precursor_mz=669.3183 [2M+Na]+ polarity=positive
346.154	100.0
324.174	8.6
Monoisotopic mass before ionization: 323.1634. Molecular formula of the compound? C19H21N3O2. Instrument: Bruker timsTOF Pro 2. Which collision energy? stepped 20/40/60 eV. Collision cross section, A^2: 251.4.
